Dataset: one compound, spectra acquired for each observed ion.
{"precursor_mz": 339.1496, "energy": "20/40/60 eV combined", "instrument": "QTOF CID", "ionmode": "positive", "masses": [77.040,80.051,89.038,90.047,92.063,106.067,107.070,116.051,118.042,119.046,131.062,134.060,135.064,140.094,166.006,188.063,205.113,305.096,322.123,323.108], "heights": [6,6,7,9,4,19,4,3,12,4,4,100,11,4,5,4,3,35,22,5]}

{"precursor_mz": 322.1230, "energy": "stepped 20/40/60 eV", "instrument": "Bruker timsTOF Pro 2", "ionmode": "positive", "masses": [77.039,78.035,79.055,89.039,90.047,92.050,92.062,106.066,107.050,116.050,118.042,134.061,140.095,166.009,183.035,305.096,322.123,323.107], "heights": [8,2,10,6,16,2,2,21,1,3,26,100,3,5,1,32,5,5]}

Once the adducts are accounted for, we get 321.1158 from 339.1496 as [M+NH4]+, 321.1157 from 322.1230 as [M+H]+.
{"formula": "C15H19N3O3S", "fragments": "from the [M+NH4]+ precursor, 322.123 C15H20N3O3S+, 305.096 C15H17N2O3S+, 134.060 C8H8NO+, 90.047 C7H6+, 89.038 C7H5+", "smiles": "C(c1nc(C(C)(C)C)no1)S(=O)Cc1cccc(C(N)=O)c1", "name": "3-{[(3-tert-butyl-1,2,4-oxadiazol-5-yl)methanesulfinyl]methyl}benzamide"}
